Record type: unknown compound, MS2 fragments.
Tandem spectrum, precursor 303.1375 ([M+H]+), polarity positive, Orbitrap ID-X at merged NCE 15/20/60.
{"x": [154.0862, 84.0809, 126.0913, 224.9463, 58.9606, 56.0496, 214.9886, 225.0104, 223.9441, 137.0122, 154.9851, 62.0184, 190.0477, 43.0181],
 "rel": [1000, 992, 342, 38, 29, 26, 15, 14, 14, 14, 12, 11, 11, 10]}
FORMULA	C13H22N2O4S
SMILES	C1CCC(C(=O)NCC2(S(C)(=O)=O)CC2)N(C(C)=O)C1
